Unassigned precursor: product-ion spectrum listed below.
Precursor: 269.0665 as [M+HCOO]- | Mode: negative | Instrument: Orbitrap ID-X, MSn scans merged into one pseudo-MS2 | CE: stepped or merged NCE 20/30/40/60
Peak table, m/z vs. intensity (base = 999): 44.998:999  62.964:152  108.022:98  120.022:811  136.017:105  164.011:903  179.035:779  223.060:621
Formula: C11H12O5
Class: Benzopyrans / 2-benzopyrans
Smiles: COc1cc(O)c2c(c1)C(O)C(C)OC2=O
